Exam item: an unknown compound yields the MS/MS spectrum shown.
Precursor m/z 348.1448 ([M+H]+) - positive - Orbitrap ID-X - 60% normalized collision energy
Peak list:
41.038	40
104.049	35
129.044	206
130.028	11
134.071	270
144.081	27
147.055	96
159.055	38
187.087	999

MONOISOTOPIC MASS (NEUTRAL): 347.1382. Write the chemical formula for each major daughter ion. 187.087 C11H11N2O+; 147.055 C8H7N2O+; 134.071 C7H8N3+; 129.044 C8H5N2+; 41.038 C3H5+. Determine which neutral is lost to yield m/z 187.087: C8H7N3O. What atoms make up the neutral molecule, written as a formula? C19H17N5O2. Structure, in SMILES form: CCC(C(=O)Nc1nc2ccccc2[nH]1)n1cnc2ccccc2c1=O. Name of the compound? N-(1H-benzimidazol-2-yl)-2-(4-oxoquinazolin-3(4H)-yl)butanamide.
